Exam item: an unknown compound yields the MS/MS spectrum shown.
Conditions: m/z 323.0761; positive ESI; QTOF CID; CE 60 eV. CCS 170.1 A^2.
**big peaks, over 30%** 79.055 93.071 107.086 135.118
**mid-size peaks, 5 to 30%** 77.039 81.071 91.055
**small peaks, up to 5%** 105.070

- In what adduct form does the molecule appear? [M+H]+
- What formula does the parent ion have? C15H20BrN2O+
- Identify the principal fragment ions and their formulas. 135.118 C10H15+; 107.086 C8H11+; 93.071 C7H9+; 81.071 C6H9+; 79.055 C6H7+
- Which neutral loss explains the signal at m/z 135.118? C5H5BrN2O
- What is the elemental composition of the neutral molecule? C15H19BrN2O
- Groups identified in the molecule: amide; aryl bromide
- Structure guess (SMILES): O=C(NC12CC3CC(CC(C3)C1)C2)c1cc(Br)c[nH]1
- Record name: N-(adamantan-1-yl)-4-bromo-1H-pyrrole-2-carboxamide
